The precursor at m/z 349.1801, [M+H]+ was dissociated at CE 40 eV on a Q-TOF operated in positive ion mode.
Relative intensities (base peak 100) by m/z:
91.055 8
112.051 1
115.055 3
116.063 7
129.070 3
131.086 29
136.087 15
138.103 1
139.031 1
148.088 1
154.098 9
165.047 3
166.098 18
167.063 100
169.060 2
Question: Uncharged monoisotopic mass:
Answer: 348.1717
Question: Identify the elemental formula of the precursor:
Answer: C18H26ClN4O+
Question: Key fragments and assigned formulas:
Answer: 167.063 C10H12Cl+; 166.098 C8H12N3O+; 131.086 C10H11+
Question: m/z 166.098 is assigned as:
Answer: C8H12N3O+
Question: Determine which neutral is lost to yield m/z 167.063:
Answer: C8H14N4O
Question: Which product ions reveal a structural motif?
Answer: 91.055 = benzyl/tropylium
Question: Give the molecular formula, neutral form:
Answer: C18H25ClN4O
Question: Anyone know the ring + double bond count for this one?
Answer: 8
Question: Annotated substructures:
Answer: secondary amine, benzene ring, aryl chloride
Question: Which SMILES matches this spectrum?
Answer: Cc1nnc(C2OCCC2CNC(C)c2cc(C)c(C)cc2Cl)[nH]1
